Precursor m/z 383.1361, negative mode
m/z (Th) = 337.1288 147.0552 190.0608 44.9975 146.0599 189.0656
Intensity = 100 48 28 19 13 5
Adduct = [M+HCOO]-
Formula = C18H18N4O3
Groups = amide, methoxy, benzene ring, pyridine, pyrazole
Smiles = COc1ccn2ncc(C(=O)NC(Cc3ccccc3)C(N)=O)c2c1
Instrument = Orbitrap ID-X
Collision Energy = NCE 20
